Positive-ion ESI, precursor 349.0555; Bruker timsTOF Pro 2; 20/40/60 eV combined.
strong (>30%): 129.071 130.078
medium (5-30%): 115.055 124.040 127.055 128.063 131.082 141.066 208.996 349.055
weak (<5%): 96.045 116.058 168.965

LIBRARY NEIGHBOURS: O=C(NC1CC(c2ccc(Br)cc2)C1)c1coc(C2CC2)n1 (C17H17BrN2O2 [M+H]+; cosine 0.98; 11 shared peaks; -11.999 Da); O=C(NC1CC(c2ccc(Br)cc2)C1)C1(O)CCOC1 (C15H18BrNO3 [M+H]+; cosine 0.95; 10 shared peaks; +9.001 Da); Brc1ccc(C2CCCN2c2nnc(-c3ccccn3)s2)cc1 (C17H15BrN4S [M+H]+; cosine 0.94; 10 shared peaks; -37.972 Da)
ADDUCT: [M+H]+
NEUTRAL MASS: 348.0473
FORMULA: C16H17BrN2O2
PRECURSOR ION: C16H18BrN2O2+
FRAGMENTS: 130.078 C10H10+, 129.071 C10H9+, 115.055 C9H7+
RDBE: 9
GROUPS: amide, benzene ring, aryl bromide
SMILES: CCc1nc(C(=O)NC2CC(c3ccc(Br)cc3)C2)co1
